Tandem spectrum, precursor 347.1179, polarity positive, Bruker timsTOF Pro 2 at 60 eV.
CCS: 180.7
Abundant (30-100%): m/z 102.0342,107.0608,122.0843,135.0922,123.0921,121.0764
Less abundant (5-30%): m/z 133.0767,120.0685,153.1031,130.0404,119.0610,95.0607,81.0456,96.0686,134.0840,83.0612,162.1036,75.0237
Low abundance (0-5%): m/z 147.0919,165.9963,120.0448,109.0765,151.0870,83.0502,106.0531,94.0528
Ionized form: [M+H]+
MS2 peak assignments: 135.0922 C8H11N2+; 133.0767 C8H9N2+; 123.0921 C7H11N2+; 122.0843 C7H10N2+; 121.0764 C7H9N2+; 120.0685 C7H8N2+; 107.0608 C6H7N2+; 102.0342 C7H4N+
Label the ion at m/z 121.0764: C7H9N2+
Candidate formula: C16H18N4O3S
What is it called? 3-cyano-N-{[(2R,3S)-2-(1-methyl-1H-imidazol-2-yl)oxolan-3-yl]methyl}benzene-1-sulfonamide
Q: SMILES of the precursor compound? Cn1ccnc1C1OCCC1CNS(=O)(=O)c1cccc(C#N)c1
